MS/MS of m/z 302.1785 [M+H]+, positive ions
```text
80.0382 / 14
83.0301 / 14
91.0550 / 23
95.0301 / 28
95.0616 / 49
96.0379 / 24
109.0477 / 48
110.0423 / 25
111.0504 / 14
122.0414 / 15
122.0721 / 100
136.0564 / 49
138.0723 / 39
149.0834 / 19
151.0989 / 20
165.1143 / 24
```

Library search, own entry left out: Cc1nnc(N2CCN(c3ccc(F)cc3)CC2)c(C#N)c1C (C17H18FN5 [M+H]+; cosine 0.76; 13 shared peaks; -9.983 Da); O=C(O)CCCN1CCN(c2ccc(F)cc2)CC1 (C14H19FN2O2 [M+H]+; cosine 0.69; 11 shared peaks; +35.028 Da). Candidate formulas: C13H21F2N5O (-0.6 ppm), C16H20FN5 (+3.2 ppm), C8H24FN7O2S (+5.3 ppm); 13 CHNOPSFCl formulas within 10 ppm. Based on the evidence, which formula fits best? C16H20FN5. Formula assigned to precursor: C16H21FN5+. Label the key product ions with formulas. 165.1143 C8H13N4+; 151.0989 C7H11N4+; 138.0723 C8H9FN+; 136.0564 C8H7FN+; 122.0721 C6H8N3+; 110.0423 C6H5FN+; 96.0379 C6H5F+; 95.0301 C6H4F+. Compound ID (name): 4-[4-(4-fluorophenyl)piperazin-1-yl]-N,N-dimethylpyrimidin-2-amine. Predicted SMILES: CN(C)c1nccc(N2CCN(c3ccc(F)cc3)CC2)n1. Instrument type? Bruker timsTOF Pro 2. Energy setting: 60 eV. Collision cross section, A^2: 175.1.
